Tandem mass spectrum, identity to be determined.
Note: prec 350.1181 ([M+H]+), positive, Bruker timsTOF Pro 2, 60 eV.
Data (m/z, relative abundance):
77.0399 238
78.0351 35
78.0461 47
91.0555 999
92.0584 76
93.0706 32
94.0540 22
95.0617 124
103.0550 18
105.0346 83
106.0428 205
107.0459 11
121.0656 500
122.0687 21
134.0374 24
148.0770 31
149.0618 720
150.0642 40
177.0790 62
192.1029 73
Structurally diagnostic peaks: 105.0346 = benzoyl, 77.0399 = phenyl. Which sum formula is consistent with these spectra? C16H19N3O4S. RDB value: 9. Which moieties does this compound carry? amide; methoxy; aniline nitrogen; sulfonamide; benzene ring; pyridine. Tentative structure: COc1cc(C(=O)NCCS(=O)(=O)Nc2ccccn2)ccc1C.
